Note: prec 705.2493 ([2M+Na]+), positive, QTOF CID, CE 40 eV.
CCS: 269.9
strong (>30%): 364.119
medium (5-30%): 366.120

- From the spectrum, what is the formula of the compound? C16H23NO5S
